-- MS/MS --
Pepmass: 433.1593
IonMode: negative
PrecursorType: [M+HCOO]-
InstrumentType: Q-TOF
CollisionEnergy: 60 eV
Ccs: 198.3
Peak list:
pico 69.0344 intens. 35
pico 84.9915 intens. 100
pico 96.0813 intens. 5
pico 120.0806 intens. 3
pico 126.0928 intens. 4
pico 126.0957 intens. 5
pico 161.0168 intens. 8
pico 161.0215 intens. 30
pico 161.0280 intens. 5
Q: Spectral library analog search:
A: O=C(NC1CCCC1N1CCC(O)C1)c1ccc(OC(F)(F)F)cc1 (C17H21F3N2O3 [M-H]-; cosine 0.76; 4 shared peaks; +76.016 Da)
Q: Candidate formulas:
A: C18H23F3N2O4 (+0.3 ppm), C14H33N2O4PS2 (-2.2 ppm), C16H21ClN10 (-7.3 ppm), C14H27F3N4OS2 (+8.4 ppm); 108 CHNOPSFCl formulas within 10 ppm
Q: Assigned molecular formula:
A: C18H23F3N2O4
Q: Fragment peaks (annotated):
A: 126.0928 C7H12NO-; 96.0813 C6H10N-; 84.9915 CF3O-; 69.0344 C4H5O-
Q: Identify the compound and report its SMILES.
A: CC(NC(=O)N1CCOC2(CCOCC2)C1)c1ccc(OC(F)(F)F)cc1
